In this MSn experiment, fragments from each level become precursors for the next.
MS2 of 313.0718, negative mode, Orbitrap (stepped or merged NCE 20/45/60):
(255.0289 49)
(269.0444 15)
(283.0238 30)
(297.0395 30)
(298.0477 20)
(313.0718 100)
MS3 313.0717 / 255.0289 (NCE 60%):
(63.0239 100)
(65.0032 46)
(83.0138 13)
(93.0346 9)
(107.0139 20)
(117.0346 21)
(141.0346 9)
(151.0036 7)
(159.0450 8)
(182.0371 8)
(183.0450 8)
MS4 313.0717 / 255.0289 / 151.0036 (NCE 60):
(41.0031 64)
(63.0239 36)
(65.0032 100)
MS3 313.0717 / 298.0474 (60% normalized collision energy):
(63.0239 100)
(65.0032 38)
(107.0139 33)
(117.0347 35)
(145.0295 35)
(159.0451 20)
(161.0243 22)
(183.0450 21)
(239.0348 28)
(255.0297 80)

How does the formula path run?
C17H13O6-, minus C3H6O gives C14H7O5-
C17H13O6-, minus CH3 gives C16H10O6-
Q: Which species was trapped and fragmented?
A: [M-H]-
Q: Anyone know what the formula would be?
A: C17H14O6
Q: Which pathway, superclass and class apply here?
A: Shikimates and Phenylpropanoids > Flavonoids > Flavones
Q: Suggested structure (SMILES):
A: COc1cc(O)c2c(=O)cc(-c3ccc(O)c(OC)c3)oc2c1
Q: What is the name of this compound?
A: Velutin
Q: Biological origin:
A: Lethedon tannensis, Artemisia gmelinii, Vernonanthura nudiflora and 11 more
